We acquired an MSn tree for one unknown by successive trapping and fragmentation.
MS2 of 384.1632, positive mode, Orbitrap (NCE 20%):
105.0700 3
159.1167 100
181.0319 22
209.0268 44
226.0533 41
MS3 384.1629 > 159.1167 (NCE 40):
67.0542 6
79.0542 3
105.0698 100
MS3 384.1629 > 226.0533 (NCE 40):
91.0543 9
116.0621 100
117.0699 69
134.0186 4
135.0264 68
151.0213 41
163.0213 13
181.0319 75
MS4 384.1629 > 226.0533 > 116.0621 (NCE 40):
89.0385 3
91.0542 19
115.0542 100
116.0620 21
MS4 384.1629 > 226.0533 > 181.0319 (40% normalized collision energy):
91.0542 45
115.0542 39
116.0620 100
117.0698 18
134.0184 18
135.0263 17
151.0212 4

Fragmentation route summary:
C22H26NO3S+ -(C10H11NO3S)-> C12H15+
C22H26NO3S+ -(C12H14)-> C10H12NO3S+ -(CH4NO3S)-> C9H8+
C22H26NO3S+ -(C12H14)-> C10H12NO3S+ -(CH3NO)-> C9H9O2S+
- Ion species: [M+H]+
- Elemental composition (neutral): C22H25NO3S
- Compound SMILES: Cc1cccc(C2(NC(=O)C3CCS(=O)(=O)c4ccccc43)CCCC2)c1
